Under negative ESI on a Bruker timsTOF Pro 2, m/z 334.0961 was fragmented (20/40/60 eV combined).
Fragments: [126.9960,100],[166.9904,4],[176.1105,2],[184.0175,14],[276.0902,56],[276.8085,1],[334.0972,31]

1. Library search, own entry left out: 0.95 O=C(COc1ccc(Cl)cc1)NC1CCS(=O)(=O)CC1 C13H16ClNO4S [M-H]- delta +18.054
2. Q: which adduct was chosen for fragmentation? [M-H]-
3. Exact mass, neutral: 335.1037
4. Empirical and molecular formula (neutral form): C16H18ClN3O3
5. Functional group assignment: amide; benzene ring; pyrazole; aryl chloride
6. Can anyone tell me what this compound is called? 2-(4-chlorophenoxy)-N-[(2S,3S)-2-(1-methyl-1H-pyrazol-5-yl)oxolan-3-yl]acetamide
7. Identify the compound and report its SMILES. C1COC(c2ccnn2C)C1NC(=O)COc1ccc(Cl)cc1
